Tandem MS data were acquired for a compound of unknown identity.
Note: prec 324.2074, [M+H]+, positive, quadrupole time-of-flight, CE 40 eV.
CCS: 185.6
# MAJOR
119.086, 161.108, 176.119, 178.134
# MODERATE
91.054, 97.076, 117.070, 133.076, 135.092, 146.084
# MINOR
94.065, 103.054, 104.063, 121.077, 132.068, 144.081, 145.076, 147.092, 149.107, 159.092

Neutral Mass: 323.1998
Precursor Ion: C20H26N3O+
Fragments: 178.134 C10H16N3+; 176.119 C10H14N3+; 161.108 C10H13N2+; 119.086 C9H11+; 91.054 C7H7+
Diagnostic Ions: 91.054 = benzyl/tropylium
Formula: C20H25N3O
Rdbe: 10
Groups: amide; benzene ring; piperidine; pyrimidine
Smiles: CCc1ccc(CC(=O)N2CCC(c3nccc(C)n3)CC2)cc1
